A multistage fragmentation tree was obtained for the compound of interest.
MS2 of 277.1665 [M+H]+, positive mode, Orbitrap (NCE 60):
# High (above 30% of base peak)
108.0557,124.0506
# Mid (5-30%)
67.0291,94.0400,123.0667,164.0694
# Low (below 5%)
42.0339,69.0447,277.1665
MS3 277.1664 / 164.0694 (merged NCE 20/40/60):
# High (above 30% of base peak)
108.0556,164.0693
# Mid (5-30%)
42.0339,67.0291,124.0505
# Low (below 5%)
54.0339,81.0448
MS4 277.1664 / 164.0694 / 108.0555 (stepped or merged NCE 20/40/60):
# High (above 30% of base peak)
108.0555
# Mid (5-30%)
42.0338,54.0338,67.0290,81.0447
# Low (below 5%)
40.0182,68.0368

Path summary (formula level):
C14H21N4O2+, minus C7H13O gives C7H8N4O+
Q: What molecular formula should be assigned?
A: C14H20N4O2
Q: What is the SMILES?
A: CCC1CC(Cc2nc(-c3cncn3C)no2)CCO1
